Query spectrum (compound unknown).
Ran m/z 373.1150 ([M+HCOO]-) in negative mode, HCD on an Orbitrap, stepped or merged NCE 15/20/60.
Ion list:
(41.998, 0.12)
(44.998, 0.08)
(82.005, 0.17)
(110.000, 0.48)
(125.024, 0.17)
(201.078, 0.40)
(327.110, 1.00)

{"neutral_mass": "328.1172", "precursor_ion": "C17H17N4O6-", "fragments": "327.110 C16H15N4O4-; 201.078 C10H9N4O-; 41.998 CNO-", "neutral_losses": "CH2O2 (formic acid from the adduct) to 327.110", "diagnostic_ions": "41.998 = cyanate", "formula": "C16H16N4O4", "rdbe": "11", "groups": "amide; methoxy; pyridine", "smiles": "COc1coc(C(=O)NCCCc2nnc3ccccn23)cc1=O"}
